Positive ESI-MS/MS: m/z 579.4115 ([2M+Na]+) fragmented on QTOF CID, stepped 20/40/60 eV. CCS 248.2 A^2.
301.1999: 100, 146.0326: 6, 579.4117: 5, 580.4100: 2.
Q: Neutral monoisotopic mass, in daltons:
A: 278.2107
Q: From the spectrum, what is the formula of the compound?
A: C15H26N4O
Q: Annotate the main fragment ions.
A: 301.1999 C15H26N4NaO+; 146.0326 C5H5N3NaO+
Q: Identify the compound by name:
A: N-(1-methyl-1H-pyrazol-3-yl)-2-(2-methylpropyl)azepane-1-carboxamide
Q: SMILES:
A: C1CCC(CC(C)C)N(C(=O)Nc2ccn(C)n2)CC1
